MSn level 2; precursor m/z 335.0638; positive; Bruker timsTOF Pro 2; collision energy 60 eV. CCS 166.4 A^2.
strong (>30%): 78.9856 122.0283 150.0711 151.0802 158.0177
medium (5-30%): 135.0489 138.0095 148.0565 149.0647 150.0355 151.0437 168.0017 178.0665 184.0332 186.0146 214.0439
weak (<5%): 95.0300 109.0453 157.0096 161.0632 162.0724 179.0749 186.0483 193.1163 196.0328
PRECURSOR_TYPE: [M+H]+. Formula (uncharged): C13H16ClFN2O3S. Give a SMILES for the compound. C1CCc2ccc(F)c(Cl)c2N1C(=O)CN(C)S(C)(=O)=O.
